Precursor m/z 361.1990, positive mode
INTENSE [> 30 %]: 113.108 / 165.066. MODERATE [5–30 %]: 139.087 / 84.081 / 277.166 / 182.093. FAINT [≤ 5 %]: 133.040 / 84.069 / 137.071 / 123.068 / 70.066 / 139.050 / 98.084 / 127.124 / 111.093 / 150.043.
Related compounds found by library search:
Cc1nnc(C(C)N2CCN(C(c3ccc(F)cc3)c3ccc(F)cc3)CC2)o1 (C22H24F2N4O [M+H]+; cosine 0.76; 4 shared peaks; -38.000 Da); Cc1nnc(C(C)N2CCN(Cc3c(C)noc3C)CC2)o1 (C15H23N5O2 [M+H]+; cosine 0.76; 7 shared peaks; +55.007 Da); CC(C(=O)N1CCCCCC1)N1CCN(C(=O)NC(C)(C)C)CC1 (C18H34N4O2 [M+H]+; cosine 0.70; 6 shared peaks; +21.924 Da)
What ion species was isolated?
[M+H]+
Candidate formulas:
C10H30ClN8O2P (-0.2 ppm), C17H24N6O3 (+2.0 ppm), C12H25ClN10O (+4.4 ppm), C12H30FN4O5P (-5.7 ppm), C14H30F2N2O4S (+6.4 ppm); 53 CHNOPSFCl formulas within 10 ppm
What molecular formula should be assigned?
C17H24N6O3
Present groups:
methoxy; tertiary amine; urea; pyridine; piperazine
Deduced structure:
COc1cc(CNC(=O)N2CCN(C(C)c3nc(C)no3)CC2)ccn1
Name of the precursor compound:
N-[(2-methoxypyridin-4-yl)methyl]-4-[1-(3-methyl-1,2,4-oxadiazol-5-yl)ethyl]piperazine-1-carboxamide
Instrument:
Bruker timsTOF Pro 2
Collision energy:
40 eV
CCS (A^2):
180.6
